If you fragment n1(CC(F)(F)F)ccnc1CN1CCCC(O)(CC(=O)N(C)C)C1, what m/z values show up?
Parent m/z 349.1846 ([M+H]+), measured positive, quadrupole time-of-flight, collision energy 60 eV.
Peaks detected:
136.077 100%
112.077 99%
96.082 77%
108.082 38%
181.135 37%
152.108 31%
138.092 30%
163.048 25%
72.046 18%
110.098 16%
94.066 13%
91.055 13%
111.045 13%
80.051 10%
119.050 9%
164.108 6%
84.082 5%
